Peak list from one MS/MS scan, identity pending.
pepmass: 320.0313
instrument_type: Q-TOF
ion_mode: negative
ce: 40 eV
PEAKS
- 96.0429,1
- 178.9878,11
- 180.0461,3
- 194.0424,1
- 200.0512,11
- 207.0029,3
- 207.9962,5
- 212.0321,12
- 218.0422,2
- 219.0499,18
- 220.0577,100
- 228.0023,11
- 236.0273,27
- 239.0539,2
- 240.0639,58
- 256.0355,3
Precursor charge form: [M-H]-. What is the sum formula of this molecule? C13H11ClF3NO3. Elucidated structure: O=C(O)C1CCCN1C(=O)c1cc(Cl)cc(C(F)(F)F)c1.
